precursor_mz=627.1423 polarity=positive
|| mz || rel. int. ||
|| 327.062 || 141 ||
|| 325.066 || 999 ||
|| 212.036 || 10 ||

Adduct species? [2M+Na]+. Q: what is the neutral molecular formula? C12H18N2O3S2. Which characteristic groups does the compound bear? sulfone, urea, thiophene. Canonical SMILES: CS(=O)(=O)CC1(CNC(=O)NCc2cccs2)CC1. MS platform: Bruker timsTOF Pro 2. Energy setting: 20/40/60 eV combined. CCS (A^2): 236.7.
